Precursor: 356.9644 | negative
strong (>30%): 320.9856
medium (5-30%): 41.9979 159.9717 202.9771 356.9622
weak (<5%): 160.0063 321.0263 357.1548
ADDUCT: [M+Cl]-
FORMULA: C11H12Cl2N2O3S
FRAGMENTS: 41.9979 CNO-
SMILES: O=C(Nc1ccc(Cl)c(Cl)c1)NC1CCS(=O)(=O)C1
INSTRUMENT: Orbitrap ID-X
COLLISION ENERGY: NCE 20%
